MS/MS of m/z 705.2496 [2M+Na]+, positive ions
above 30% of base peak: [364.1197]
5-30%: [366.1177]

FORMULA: C16H23NO5S
INSTRUMENT: Bruker timsTOF Pro 2
COLLISION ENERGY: 60 eV
CCS: 258.9
